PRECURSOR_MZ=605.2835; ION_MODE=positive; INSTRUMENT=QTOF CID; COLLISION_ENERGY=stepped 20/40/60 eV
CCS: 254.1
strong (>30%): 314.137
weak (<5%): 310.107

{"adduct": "[2M+Na]+", "neutral_mass": "291.1471", "formula": "C16H21NO4"}
